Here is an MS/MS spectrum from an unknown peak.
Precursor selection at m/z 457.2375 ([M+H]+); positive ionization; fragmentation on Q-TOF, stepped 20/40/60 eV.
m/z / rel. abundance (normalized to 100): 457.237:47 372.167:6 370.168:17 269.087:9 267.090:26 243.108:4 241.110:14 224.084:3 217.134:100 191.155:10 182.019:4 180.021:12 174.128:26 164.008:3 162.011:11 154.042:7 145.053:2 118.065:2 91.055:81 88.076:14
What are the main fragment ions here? 370.168 C21H25ClN3O+, 267.090 C13H16ClN2O2+, 217.134 C13H17N2O+, 174.128 C12H16N+, 91.055 C7H7+
Interpret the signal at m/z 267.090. C13H16ClN2O2+
Candidate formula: C25H33ClN4O2
Q: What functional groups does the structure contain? tertiary amine; urea; benzene ring; piperidine; morpholine; aryl chloride
What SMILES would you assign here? O=C(NCC(c1ccccc1Cl)N1CCOCC1)NC1CCN(Cc2ccccc2)CC1
